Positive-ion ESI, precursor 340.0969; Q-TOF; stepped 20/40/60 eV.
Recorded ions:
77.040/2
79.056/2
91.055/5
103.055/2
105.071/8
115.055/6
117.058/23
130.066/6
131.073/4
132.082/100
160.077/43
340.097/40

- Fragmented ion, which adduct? [M+H]+
- Elemental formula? C17H14ClN5O
- Connectivity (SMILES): n1nn(CC(=O)N2CCc3ccccc32)nc1-c1ccccc1Cl
